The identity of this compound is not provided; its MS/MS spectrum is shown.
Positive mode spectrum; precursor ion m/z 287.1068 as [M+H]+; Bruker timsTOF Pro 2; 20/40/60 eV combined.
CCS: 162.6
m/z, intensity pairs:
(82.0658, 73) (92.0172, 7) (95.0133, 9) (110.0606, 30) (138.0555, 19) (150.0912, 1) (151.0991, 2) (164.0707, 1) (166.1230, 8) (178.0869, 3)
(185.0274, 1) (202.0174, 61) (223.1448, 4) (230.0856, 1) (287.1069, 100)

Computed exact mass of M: 286.0987. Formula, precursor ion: C12H19N2O4S+. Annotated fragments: 202.0174 C7H8NO4S+, 110.0606 C6H8NO+, 82.0658 C5H8N+. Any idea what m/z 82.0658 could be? C5H8N+. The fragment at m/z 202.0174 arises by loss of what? C5H11N. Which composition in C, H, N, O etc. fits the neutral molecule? C12H18N2O4S. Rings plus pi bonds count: 5. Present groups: amide, sulfonamide, furan. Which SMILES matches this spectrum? C=C(C)CN(C)C(=O)c1ccc(S(=O)(=O)N(C)C)o1.
